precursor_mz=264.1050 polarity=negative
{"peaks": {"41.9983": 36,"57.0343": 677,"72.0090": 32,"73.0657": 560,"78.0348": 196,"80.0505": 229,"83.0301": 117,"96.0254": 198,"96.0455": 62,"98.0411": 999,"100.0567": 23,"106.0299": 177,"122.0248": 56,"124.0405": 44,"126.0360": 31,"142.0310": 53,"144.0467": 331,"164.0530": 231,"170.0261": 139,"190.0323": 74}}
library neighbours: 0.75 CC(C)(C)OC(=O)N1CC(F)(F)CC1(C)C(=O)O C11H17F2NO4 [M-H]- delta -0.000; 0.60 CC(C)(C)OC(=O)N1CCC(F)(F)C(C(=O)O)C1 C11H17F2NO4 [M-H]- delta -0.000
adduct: [M-H]-
candidate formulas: C7H16FN7OS (+0.6 ppm), C11H17F2NO4 (-1.1 ppm), C14H16FNO3 (+3.2 ppm), C10H15N7S (+4.9 ppm); 7 CHNOPSFCl formulas within 5 ppm
formula: C11H17F2NO4
fragments: 164.0530 C6H8F2NO2-; 144.0467 C6H7FNO2-; 98.0411 C5H5FN-; 73.0657 C4H9O-; 57.0343 C3H5O-
smiles: CC(C)(C)OC(=O)N1CCC(F)(F)CC1C(=O)O
instrument: Orbitrap ID-X
collision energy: NCE 60%
